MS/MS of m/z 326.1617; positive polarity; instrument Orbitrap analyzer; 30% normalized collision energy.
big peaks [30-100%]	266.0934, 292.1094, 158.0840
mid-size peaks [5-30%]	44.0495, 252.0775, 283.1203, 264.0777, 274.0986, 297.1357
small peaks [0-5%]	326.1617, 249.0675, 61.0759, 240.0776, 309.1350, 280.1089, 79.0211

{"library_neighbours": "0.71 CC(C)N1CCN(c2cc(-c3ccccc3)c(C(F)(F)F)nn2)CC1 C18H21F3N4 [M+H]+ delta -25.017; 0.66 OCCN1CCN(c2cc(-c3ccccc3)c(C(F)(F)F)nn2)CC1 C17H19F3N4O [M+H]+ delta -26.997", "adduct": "[M+H]+", "candidate_formulas": "C9H21ClFN9O (+0.8 ppm), C17H19N5O2 (+1.7 ppm), C15H24N3O3P (-3.4 ppm), C14H23ClF3N3 (+3.6 ppm); 15 CHNOPSFCl formulas within 5 ppm", "formula": "C17H19N5O2", "class": "Isoquinoline quinones", "smiles": "c1(NCCN)ccc(NCCN)c2c1C(=O)c1ccncc1C2=O", "name": "Pixantrone"}
